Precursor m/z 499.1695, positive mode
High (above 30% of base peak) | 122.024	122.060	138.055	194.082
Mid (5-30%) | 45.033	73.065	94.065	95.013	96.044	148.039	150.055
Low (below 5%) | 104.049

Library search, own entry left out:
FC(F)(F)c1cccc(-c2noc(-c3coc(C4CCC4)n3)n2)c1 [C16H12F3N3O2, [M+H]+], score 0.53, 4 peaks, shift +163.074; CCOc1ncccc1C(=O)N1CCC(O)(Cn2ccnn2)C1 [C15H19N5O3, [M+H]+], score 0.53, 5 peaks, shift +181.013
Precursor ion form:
[M+H]+
Which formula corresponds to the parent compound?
C24H21F3N6O3
Fragment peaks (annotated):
194.082 C10H12NO3+, 138.055 C7H8NO2+, 122.060 C7H8NO+, 122.024 C6H4NO2+, 45.033 C2H5O+
Tentative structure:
CCOCCn1cc(C(=O)Nc2ccc(-n3nc(-c4cccnc4)cc3C(F)(F)F)cn2)ccc1=O
Which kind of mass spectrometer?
Orbitrap ID-X
CE:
NCE 60
